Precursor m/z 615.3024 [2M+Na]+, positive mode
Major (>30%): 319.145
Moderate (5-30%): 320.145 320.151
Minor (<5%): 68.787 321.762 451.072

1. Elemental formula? C15H24N2O2S
2. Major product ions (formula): 319.145 C15H24N2NaO2S+
3. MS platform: Bruker timsTOF Pro 2
4. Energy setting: 20 eV
5. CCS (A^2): 236.3
